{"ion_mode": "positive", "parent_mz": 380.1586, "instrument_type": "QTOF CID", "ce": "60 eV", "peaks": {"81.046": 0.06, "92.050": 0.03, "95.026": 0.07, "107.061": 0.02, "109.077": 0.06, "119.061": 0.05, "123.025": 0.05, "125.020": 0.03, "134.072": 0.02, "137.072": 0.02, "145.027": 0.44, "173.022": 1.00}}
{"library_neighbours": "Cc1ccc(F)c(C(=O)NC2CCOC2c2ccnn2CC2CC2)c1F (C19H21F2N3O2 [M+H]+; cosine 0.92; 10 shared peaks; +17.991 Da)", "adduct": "[M+H]+", "formula": "C19H20F3N3O2", "name": "rac-N-[(2R,3R)-2-[1-(cyclopropylmethyl)-1H-pyrazol-5-yl]oxolan-3-yl]-4-(difluoromethyl)-2-fluorobenzamide", "smiles": "O=C(NC1CCOC1c1ccnn1CC1CC1)c1ccc(C(F)F)cc1F"}
